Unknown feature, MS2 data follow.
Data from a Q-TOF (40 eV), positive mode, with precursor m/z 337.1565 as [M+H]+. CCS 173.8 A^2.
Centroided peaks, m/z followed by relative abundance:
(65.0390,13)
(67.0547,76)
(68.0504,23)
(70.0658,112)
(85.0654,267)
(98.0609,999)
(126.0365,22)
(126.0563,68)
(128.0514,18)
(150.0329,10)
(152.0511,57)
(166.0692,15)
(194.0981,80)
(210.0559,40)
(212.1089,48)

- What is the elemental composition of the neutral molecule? C17H21FN2O4
- Can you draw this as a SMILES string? CN1CC(C(=O)Nc2cc(F)ccc2OCC2CCCO2)CC1=O
- Name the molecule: N-{5-fluoro-2-[(oxolan-2-yl)methoxy]phenyl}-1-methyl-5-oxopyrrolidine-3-carboxamide
